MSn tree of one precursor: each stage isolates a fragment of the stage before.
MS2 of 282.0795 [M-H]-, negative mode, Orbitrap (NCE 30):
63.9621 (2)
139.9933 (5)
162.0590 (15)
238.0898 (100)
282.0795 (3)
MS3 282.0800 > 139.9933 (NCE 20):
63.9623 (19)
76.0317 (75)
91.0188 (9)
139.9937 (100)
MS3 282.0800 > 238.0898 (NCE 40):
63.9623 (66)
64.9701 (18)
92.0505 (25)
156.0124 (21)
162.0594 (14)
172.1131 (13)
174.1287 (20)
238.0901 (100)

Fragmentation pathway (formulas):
C13H16NO4S- -(C7H12NO2)-> C6H4O2S-
C13H16NO4S- -(CO2)-> C12H16NO2S-
Deduce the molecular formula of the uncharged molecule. C13H17NO4S. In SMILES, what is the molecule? O=C(O)c1ccc(S(=O)(=O)NC2CCCCC2)cc1.
